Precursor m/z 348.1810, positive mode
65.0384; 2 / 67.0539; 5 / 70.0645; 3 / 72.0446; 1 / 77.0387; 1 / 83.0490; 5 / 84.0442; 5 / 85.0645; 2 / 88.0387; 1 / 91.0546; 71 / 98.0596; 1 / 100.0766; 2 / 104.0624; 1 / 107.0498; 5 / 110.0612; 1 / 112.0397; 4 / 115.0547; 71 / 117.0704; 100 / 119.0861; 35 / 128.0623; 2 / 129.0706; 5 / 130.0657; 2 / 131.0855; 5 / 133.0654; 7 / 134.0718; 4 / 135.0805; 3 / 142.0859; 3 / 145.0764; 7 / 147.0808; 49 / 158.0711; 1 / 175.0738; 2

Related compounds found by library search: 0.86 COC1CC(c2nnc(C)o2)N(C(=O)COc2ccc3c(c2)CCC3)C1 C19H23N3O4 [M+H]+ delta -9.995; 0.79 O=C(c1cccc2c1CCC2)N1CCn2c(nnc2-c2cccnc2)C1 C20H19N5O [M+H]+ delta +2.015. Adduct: [M+H]+. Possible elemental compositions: C19H25NO5 (+1.3 ppm), C14H28F3NO3S (-1.4 ppm), C12H23ClFN9 (-3.4 ppm), C17H22FN5O2 (-5.8 ppm); 41 CHNOPSFCl formulas within 10 ppm. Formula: C19H25NO5. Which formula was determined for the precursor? C19H26NO5+. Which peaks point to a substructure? 107.0498 = hydroxybenzyl; 91.0546 = benzyl/tropylium. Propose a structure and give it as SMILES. O=C(O)CCN(C(=O)COc1ccc2c(c1)CCC2)C1CCOCC1. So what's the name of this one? 3-[2-(2,3-dihydro-1H-inden-5-yloxy)-N-(oxan-4-yl)acetamido]propanoic acid. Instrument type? Bruker timsTOF Pro 2. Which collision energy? 60 eV. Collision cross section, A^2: 188.4.
